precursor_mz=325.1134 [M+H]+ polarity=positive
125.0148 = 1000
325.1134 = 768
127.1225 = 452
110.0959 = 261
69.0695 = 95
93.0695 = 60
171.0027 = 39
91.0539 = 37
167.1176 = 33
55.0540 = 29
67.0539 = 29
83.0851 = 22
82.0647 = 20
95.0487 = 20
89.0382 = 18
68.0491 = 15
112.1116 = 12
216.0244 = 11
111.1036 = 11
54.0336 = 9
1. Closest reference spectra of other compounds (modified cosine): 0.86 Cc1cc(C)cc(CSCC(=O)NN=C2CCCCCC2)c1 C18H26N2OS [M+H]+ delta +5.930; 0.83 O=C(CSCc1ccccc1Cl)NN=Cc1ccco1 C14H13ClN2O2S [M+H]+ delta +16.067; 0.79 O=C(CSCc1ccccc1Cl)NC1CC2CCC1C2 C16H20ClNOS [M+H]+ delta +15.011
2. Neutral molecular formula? C16H21ClN2OS
3. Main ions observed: 171.0027 C8H8ClS+; 167.1176 C9H15N2O+; 127.1225 C7H15N2+; 125.0148 C7H6Cl+; 110.0959 C7H12N+; 93.0695 C7H9+; 91.0539 C7H7+; 69.0695 C5H9+
4. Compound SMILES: O=C(CSCc1ccccc1Cl)NN=C1CCCCCC1
5. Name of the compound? (2-Chloro-benzylsulfanyl)-acetic acid cycloheptylidene-hydrazide
6. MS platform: Orbitrap ID-X
7. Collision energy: stepped or merged NCE 20/30/60
